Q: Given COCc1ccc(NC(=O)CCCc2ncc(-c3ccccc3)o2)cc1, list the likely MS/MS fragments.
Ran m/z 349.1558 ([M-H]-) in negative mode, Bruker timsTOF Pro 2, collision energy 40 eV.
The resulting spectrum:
104.050 : 0.92
106.066 : 1.00
136.077 : 0.49
245.110 : 0.02
